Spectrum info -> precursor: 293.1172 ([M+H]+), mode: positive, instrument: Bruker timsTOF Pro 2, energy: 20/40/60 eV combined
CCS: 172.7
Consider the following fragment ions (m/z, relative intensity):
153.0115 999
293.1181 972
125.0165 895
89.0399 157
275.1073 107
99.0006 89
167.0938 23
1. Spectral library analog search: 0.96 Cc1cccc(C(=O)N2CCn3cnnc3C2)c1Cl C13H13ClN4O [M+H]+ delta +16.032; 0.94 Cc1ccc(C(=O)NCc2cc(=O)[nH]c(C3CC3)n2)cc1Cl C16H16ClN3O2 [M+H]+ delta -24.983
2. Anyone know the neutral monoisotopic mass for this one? 292.1091
3. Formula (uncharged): C14H17ClN4O
4. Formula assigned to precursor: C14H18ClN4O+
5. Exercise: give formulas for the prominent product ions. 275.1073 C14H16ClN4+, 153.0115 C8H6ClO+, 125.0165 C7H6Cl+, 89.0399 C7H5+
6. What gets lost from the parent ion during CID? H2O (water) to 275.1073
7. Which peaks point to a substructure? 125.0165 = chlorobenzyl
8. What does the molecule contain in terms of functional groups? amide; benzene ring; aryl chloride
9. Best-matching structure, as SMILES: Cc1c(Cl)cccc1C(=O)Nc1nc(C(C)C)nn1C
